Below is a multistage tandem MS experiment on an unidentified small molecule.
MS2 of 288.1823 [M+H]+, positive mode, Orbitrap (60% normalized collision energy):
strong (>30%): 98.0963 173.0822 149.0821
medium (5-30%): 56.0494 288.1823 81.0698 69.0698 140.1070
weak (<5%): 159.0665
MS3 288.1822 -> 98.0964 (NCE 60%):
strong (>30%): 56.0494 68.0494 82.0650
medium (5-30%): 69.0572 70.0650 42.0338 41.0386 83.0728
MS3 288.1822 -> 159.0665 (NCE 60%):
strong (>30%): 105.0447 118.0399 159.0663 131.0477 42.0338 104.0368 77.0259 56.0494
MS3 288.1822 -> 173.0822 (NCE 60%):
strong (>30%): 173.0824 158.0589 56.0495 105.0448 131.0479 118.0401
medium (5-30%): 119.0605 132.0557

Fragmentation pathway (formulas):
C15H22N5O+ -(C9H10N4O)-> C6H12N+
C15H22N5O+ -(C7H15NO)-> C8H7N4+
C15H22N5O+ -(C6H13NO)-> C9H9N4+
formula	C15H21N5O
smiles	CC(=O)N1CCC(C)C(N(C)c2ncnc3[nH]ccc23)C1
